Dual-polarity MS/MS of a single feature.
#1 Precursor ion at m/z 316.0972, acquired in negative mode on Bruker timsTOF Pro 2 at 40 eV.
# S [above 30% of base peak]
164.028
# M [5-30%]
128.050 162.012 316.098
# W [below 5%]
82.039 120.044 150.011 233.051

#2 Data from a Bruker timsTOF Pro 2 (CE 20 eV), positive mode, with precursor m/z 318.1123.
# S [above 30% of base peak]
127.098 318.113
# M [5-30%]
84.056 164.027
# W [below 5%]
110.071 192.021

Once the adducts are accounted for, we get 317.1045 from 316.0972 as [M-H]-; 317.1050 from 318.1123 as [M+H]+.
- What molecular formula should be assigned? C15H16ClN5O
- What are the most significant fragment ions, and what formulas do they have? from the [M+H]+ precursor, 164.027 C9H7ClN+, 127.098 C5H11N4+, 110.071 C5H8N3+, 84.056 C3H6N3+
- Predicted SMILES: Clc1ccc2c(CC(=O)NC(C)c3nncn3C)c[nH]c2c1
- Proposed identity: 2-(6-chloro-1H-indol-3-yl)-N-[1-(4-methyl-4H-1,2,4-triazol-3-yl)ethyl]acetamide
